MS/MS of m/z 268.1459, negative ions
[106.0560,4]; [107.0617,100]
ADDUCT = [M-H]-
FORMULA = C16H19N3O
SMILES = CCc1ccc(CNC(=O)Nc2ccncc2C)cc1
INSTRUMENT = Bruker timsTOF Pro 2
COLLISION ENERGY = 60 eV
CCS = 174.4
